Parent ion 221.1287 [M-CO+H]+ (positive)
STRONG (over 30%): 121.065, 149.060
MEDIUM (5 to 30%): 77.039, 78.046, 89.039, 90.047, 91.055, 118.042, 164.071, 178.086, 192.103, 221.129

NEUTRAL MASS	248.1161
FORMULA	C13H16N2O3
NAME	methyl 4-[(3-oxopiperazin-1-yl)methyl]benzoate
SMILES	COC(=O)c1ccc(CN2CCNC(=O)C2)cc1
INSTRUMENT	Bruker timsTOF Pro 2
COLLISION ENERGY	stepped 20/40/60 eV
CCS	153.8
